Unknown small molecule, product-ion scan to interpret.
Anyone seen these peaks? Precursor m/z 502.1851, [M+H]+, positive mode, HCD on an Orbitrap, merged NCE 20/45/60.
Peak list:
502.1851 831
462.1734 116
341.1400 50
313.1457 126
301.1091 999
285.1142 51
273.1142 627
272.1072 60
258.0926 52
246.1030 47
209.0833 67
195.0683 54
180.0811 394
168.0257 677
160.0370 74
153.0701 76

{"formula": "C28H22F3N5O", "name": "FGFR1/DDR2 inhibitor 1", "smiles": "Cc1ccc(C(=O)Nc2cccc(C(F)(F)F)c2)cc1-c1ccc2c(-c3cnn(C4CC4)c3)n[nH]c2c1"}
